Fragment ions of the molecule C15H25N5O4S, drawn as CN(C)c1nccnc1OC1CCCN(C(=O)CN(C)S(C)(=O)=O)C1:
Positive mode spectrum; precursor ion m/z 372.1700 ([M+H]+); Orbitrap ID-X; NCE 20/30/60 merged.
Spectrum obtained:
44.0493 (17), 67.0539 (4), 84.0804 (31), 112.0753 (14), 122.0266 (70), 125.0579 (6), 140.0814 (15), 153.1017 (9), 154.1096 (7), 155.1175 (3), 162.0580 (7), 167.0483 (3), 179.0483 (9), 190.0529 (8), 205.1003 (2), 233.0954 (100), 372.1697 (34)
